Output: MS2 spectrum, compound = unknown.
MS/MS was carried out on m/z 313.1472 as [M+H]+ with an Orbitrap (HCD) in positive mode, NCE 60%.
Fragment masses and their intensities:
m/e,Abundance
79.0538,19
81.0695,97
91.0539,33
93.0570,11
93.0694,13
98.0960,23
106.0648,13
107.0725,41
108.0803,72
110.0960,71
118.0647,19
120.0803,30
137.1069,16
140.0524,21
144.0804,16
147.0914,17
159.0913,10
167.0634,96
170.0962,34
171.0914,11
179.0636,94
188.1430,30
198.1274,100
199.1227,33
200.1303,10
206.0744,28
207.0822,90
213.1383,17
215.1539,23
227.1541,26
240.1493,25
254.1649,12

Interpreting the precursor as [M+H]+ gives M = 313.1472 - 1.0073, i.e. 312.1399 Da.
Neutral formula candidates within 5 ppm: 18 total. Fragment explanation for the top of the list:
C15H22FN2O2P -1.2 ppm, 95%
C16H22ClFN2O -1.7 ppm, 76%
C17H20N4S -3.0 ppm, 100%
C12H23F2N2O3P -4.8 ppm, 78%
No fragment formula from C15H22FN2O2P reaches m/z 240.1493, yet C17H20N4S explains it as C15H18N3+.
Record: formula C17H20N4S; mass accuracy -3.0 ppm; RDBE 10; chosen by fragment support.
Given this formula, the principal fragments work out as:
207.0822 C10H13N3S+, loss of C7H8N
198.1274 C14H16N+, loss of C3H5N3S
179.0636 C9H11N2S+, loss of C8H10N2
167.0634 C8H11N2S+, loss of C9H10N2
110.0960 C7H12N+, loss of C10H9N3S
108.0803 C7H10N+, loss of C10H11N3S
81.0695 C6H9+, loss of C11H12N4S
Cleavage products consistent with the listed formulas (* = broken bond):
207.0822 *C1=NC(=S)N(CC#N)C12CCCCC2
167.0634 *C1=NC(=S)N(*)C12CCCCC2
108.0803 *Nc1cccc(C)c1
81.0695 *C1(*)CCCCC1
Result: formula C17H20N4S, SMILES Cc1cccc(NC2=NC(=S)N(CC#N)C23CCCCC3)c1
